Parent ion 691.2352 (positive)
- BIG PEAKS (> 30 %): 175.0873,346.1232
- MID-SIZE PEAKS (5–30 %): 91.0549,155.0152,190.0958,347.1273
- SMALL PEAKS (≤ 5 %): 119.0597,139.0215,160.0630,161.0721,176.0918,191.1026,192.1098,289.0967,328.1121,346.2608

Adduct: [2M+H]+
Formula: C17H19N3O3S
Fragments: 175.0873 C10H11N2O+, 155.0152 C7H7O2S+, 91.0549 C7H7+
Groups: lactam, sulfonamide, benzene ring, pyridine
Smiles: Cc1ccccc1S(=O)(=O)NC1CC(=O)N(C)C1c1cccnc1
Instrument: Bruker timsTOF Pro 2
Collision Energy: 60 eV
Ccs: 254.9
